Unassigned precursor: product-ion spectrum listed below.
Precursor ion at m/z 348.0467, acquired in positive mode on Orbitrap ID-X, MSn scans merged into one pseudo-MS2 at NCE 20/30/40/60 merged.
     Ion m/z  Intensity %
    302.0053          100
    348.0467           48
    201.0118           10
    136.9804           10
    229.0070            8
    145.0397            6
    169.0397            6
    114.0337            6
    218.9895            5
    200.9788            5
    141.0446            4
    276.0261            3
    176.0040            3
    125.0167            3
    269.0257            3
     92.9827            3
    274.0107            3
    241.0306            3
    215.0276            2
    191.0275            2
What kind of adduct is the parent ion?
[M+H]+
What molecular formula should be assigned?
C15H13N3O3S2
Enter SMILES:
CCOC(=O)c1cnc(SC)nc1Sc1nc2ccccc2o1
Compound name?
ethyl 4-(1,3-benzoxazol-2-ylsulfanyl)-2-(methylsulfanyl)-5-pyrimidinecarboxylate
